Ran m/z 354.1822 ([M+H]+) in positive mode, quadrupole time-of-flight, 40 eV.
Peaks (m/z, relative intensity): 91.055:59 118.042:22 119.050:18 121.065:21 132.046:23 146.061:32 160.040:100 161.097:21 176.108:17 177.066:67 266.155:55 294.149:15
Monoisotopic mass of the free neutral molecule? 353.1739. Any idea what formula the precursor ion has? C20H24N3O3+. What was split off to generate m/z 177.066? C11H15NO. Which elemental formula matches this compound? C20H23N3O3. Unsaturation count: 11. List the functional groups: amide; methoxy; urea; benzene ring; pyrrolidine. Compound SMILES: COc1ccc(C2CCN(C(=O)c3ccc(CNC(N)=O)cc3)C2)cc1.
